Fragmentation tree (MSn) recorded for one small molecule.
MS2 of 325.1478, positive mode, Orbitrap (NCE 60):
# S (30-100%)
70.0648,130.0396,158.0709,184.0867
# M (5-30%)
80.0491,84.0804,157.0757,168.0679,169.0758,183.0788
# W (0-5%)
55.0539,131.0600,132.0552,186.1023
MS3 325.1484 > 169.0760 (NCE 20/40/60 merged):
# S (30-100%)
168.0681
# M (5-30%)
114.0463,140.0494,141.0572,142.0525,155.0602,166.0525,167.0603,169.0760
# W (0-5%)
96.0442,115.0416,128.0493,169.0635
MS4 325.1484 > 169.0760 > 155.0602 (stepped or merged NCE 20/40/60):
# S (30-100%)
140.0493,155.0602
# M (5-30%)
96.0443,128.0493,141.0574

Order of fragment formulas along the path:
C18H21N4S+ -(C7H12N2S)-> C11H9N2+ -(CH2)-> C10H7N2+
Which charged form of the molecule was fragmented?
[M+H]+
Which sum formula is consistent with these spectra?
C18H20N4S
Structure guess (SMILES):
N#Cc1ncccc1N1CCC(N2CCc3sccc3C2)CC1
